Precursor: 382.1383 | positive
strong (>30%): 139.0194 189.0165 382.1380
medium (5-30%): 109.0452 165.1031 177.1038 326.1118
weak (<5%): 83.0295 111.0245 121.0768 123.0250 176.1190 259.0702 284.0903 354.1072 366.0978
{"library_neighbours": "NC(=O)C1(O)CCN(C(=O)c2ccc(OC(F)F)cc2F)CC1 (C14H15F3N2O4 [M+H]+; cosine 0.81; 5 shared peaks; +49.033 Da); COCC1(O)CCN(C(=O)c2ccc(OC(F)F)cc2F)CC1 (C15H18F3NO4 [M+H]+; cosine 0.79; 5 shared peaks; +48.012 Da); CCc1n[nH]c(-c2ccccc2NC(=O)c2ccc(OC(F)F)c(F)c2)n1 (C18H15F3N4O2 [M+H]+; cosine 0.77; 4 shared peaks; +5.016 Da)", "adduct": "[M+H]+", "formula": "C18H18F3N3O3", "diagnostic_ions": "109.0452 = fluorobenzyl", "rdbe": "10", "smiles": "CCc1nnc(C23CCC2CCN3C(=O)c2ccc(OC(F)F)cc2F)o1", "instrument": "Bruker timsTOF Pro 2", "collision_energy": "20/40/60 eV combined", "ccs": "186.8"}
